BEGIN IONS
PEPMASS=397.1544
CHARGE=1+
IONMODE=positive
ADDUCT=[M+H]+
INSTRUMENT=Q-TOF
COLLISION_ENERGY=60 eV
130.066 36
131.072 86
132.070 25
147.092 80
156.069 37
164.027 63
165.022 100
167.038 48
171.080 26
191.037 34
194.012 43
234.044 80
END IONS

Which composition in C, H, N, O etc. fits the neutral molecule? C20H21ClN6O
Structure, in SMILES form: Cc1cc(NC(=O)N2CCC(c3ccncn3)CC2)nn1-c1ccc(Cl)cc1
